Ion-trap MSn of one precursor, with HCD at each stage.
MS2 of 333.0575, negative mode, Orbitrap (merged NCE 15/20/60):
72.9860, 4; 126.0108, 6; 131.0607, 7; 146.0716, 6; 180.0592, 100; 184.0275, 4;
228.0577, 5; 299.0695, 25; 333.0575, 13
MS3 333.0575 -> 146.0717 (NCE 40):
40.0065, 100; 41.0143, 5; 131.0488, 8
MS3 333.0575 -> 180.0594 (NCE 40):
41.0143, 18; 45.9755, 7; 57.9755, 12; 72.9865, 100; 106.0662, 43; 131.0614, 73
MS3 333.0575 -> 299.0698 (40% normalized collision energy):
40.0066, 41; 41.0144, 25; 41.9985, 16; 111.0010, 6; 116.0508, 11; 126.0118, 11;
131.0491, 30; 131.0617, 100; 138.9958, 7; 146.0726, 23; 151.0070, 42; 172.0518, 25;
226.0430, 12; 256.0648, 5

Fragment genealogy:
C15H14ClN4OS- -(C7H4ClNO)-> C8H10N3S-
C15H14ClN4OS- -(H2S)-> C15H12ClN4O-
Question: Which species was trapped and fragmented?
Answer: [M-H]-
Question: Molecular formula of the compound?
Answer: C15H15ClN4OS
Question: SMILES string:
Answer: Cc1ccc(NC(=S)NNC(=O)Nc2ccc(Cl)cc2)cc1
